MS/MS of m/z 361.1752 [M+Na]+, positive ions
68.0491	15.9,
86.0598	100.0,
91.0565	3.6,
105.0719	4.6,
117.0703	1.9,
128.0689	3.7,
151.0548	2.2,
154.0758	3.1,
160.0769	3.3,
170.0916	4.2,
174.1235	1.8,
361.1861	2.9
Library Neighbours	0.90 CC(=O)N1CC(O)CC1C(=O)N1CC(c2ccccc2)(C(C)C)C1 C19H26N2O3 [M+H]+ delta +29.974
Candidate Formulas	C15H31O6P (+0.5 ppm), C20H25F3O (+0.7 ppm), C18H22N6O (+1.4 ppm), C18H30N2S2 (+2.8 ppm); 37 CHNOPSFCl formulas within 10 ppm
Formula	C18H22N6O
Fragments	160.0769 C10H10NO+; 86.0598 C4H8NO+; 68.0491 C4H6N+
Smiles	CCc1nc2n(n1)CCCC2NC(=O)NC(C)c1cccc(C#N)c1
Instrument	Bruker timsTOF Pro 2
Collision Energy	60 eV
Ccs	185.2
